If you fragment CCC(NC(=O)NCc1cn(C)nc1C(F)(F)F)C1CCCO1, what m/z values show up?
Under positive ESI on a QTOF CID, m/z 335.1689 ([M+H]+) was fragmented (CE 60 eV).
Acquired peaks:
ABUNDANT [over 30%] at m/z 163.048 [C6H6F3N2+].
LESS ABUNDANT [5 to 30%] at m/z 71.050 [C4H7O+] 95.086 [C7H11+] 113.097 [C7H13O+].
LOW ABUNDANCE [up to 5%] at m/z 110.022 112.112 [C7H14N+] 120.056 131.042 [C5H5F2N2+].
